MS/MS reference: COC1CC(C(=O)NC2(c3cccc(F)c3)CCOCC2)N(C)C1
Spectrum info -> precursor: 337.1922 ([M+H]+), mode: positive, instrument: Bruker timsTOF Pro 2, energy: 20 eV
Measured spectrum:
Tall (> 30 %): [114.0919 [C6H12NO+] 159.1134 [C7H15N2O2+] 337.1925 [C18H26FN2O3+]]
Medium (5–30 %): [82.0660 [C5H8N+] 161.0767 [C11H10F+] 179.0874 [C11H12FO+]]
Short (≤ 5 %): [109.0456 [C7H6F+] 135.0614 [C9H8F+] 149.0769 [C10H10F+]]
